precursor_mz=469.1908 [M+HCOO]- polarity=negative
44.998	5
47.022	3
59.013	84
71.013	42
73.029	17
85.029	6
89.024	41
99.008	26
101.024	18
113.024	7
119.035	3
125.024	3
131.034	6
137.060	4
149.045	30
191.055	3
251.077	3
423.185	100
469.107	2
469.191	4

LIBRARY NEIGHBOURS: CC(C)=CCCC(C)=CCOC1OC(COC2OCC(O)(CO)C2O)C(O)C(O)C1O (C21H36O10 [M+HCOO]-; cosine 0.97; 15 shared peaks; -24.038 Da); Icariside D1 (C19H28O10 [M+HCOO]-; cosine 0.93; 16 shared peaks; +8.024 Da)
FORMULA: C18H32O11
PRECURSOR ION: C19H33O13-
DIAGNOSTIC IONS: 113.024 = hexuronic-acid or hexose ring fragment, 59.013 = acetate or sugar cross-ring ion
GROUPS: alcohol; glycoside
SMILES: CC(=CCOC1OC(COC2OCC(O)(CO)C2O)C(O)C(O)C1O)C(C)(C)O
INSTRUMENT: Orbitrap ID-X
COLLISION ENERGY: merged NCE 15/20/60
